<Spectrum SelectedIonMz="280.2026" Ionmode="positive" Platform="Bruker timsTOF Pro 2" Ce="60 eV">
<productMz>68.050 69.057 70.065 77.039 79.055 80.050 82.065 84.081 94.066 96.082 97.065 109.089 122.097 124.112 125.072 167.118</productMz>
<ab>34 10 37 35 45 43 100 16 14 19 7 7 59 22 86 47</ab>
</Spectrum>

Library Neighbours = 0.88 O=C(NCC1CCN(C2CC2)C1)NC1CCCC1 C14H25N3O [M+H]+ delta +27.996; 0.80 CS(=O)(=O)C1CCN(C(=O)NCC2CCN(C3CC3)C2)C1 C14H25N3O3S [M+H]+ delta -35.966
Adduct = [M+H]+
Formula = C15H25N3O2
Fragments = 167.118 C9H15N2O+, 125.072 C6H9N2O+, 122.097 C8H12N+, 82.065 C5H8N+, 79.055 C6H7+
Smiles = O=C(NCC1CCN(C2CC2)C1)NC1CC2CCC1O2
Name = 3-[(1-cyclopropylpyrrolidin-3-yl)methyl]-1-{7-oxabicyclo[2.2.1]heptan-2-yl}urea
